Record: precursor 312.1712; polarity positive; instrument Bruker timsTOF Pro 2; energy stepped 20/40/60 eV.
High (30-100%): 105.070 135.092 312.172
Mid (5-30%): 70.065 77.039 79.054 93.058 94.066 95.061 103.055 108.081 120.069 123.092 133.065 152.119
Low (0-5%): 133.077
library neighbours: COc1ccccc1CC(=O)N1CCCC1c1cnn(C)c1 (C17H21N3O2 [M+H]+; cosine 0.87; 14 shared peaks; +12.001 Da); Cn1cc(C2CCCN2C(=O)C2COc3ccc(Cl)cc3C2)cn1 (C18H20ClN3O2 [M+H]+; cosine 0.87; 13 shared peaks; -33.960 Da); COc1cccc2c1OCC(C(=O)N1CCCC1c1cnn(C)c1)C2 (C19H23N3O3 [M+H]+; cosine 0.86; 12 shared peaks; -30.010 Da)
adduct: [M+H]+
candidate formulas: C18H21N3O2 (+1.8 ppm), C15H25ClF3N (+3.7 ppm), C13H19F2N7 (-9.9 ppm); 26 CHNOPSFCl formulas within 10 ppm
formula: C18H21N3O2
precursor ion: C18H22N3O2+
groups: amide; benzene ring; pyrrolidine; pyrazole
smiles: Cn1cc(C2CCCN2C(=O)C2COc3ccccc3C2)cn1
